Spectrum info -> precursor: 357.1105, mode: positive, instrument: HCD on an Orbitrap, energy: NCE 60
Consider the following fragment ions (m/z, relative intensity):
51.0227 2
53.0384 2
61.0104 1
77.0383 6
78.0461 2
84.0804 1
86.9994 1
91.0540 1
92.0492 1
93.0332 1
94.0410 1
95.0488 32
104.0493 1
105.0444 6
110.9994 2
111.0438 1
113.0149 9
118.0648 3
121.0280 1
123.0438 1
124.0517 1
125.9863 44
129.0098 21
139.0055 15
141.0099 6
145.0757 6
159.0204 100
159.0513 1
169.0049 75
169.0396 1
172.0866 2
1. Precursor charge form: [M+H]+
2. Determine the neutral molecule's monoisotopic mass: 356.1040
3. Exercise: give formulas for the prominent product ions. 169.0049 C8H6ClO2+, 141.0099 C7H6ClO+, 129.0098 C6H6ClO+, 113.0149 C6H6Cl+, 77.0383 C6H5+
4. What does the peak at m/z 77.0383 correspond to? C6H5+
5. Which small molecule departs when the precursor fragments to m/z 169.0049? C10H12N4
6. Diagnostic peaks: 77.0383 = phenyl
7. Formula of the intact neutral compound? C18H17ClN4O2
8. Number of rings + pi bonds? 12
9. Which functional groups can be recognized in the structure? amide; methoxy; benzene ring; aryl chloride
10. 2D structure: COc1cc(Cl)cc(C(=O)NCCc2cnn(-c3ccccc3)n2)c1
